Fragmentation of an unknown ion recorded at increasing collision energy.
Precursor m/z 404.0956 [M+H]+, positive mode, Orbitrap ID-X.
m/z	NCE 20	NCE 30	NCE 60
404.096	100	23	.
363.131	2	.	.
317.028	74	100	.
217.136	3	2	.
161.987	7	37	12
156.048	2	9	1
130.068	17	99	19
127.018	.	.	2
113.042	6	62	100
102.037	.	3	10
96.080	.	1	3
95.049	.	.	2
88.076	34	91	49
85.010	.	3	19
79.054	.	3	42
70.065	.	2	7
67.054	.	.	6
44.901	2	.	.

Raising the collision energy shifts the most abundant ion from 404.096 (C17H24Cl2N3O2S+) to 113.042 (C6H9S+).
1. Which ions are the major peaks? 317.028 C13H15Cl2N2OS+; 161.987 C6H6Cl2N+; 130.068 C6H12NS+; 113.042 C6H9S+; 88.076 C4H10NO+; 85.010 C4H5S+
2. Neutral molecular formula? C17H23Cl2N3O2S
3. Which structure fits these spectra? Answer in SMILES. O=C(NCC1(N2CCOCC2)CCSCC1)Nc1ccc(Cl)c(Cl)c1
